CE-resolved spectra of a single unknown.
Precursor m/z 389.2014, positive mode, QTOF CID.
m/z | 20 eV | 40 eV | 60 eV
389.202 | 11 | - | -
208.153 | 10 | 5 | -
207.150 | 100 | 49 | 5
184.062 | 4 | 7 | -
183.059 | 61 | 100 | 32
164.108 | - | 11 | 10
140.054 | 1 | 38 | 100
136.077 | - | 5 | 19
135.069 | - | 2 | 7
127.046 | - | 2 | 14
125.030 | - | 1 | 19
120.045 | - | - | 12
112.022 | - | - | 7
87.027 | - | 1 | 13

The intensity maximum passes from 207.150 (C12H19N2O+) at low energy to 140.054 (C7H10NS+) at high energy.
Ion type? [M+H]+
Which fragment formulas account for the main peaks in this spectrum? 207.150 C12H19N2O+; 183.059 C8H11N2OS+; 164.108 C10H14NO+; 140.054 C7H10NS+; 136.077 C8H10NO+; 127.046 C6H9NS+; 125.030 C6H7NS+; 120.045 C7H6NO+
Give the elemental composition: C20H28N4O2S
Give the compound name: 4-(2-ethoxyphenyl)-N-[2-(5-ethyl-1,3-thiazol-2-yl)ethyl]piperazine-1-carboxamide
Molecular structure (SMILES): CCOc1ccccc1N1CCN(C(=O)NCCc2ncc(CC)s2)CC1
